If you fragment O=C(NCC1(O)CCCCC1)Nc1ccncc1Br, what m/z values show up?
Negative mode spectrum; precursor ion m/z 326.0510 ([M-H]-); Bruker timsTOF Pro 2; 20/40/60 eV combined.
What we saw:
170.956 | 100; 91.031 | 20; 78.919 | 13
CCS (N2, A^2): 169.6
